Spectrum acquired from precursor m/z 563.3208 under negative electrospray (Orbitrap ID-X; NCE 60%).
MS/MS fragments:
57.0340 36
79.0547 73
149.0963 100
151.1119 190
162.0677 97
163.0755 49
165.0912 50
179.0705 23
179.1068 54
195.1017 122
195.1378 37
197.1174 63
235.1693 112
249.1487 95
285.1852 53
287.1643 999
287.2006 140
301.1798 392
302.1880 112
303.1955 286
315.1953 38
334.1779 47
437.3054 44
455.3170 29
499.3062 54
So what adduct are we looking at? [M+HCOO]-. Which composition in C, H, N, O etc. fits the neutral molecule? C30H46O7. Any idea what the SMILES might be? CC(CC(=O)CC(C)C1CC(O)C2(C)C3=C(C(=O)CC12C)C1(C)CCC(O)C(C)(C)C1CC3O)C(=O)O. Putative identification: Ganoderic Acid C2.
